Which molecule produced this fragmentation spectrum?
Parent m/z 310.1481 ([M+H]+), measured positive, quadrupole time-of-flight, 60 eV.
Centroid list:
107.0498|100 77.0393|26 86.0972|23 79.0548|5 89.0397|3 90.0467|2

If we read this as [M+H]+, the neutral should be 310.1481 - 1.0073 = 309.1408 Da.
A 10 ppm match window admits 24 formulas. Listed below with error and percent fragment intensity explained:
C16H21ClFN3 +0.1 ppm, 100%
C16H23NO3S +3.1 ppm, 100%
C17H16FN5 +6.0 ppm, 100%
C13H19N5O4 -9.3 ppm, 100%
The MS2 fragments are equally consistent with C16H23NO3S and with C17H16FN5; C16H23NO3S is the formula (+3.1 ppm, RDBE 6).
Fragment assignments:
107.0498 C7H7O+, loss of C9H17NO2S
86.0972 C5H12N+, loss of C11H12O3S
79.0548 C6H7+, loss of C10H17NO3S
77.0393 C6H5+, loss of C10H19NO3S; phenyl
Everything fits N-cyclopropyl-N-ethyl-2-[4-(propane-2-sulfonyl)phenyl]acetamide, C16H23NO3S, SMILES CCN(C(=O)Cc1ccc(S(=O)(=O)C(C)C)cc1)C1CC1.
